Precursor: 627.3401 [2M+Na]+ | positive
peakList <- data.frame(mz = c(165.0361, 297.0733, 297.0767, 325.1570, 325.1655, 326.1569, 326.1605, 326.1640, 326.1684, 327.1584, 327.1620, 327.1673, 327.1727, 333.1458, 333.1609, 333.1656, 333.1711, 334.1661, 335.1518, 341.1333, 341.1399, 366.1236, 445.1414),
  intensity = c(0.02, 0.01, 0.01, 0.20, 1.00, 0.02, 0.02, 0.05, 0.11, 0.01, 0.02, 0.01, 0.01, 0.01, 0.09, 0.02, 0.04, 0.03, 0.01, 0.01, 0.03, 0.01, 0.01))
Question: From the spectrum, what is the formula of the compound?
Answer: C16H22N4O2
Question: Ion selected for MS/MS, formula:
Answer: C32H44N8NaO4+
Question: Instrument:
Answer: Bruker timsTOF Pro 2
Question: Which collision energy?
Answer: 20/40/60 eV combined
Question: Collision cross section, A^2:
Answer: 245.2
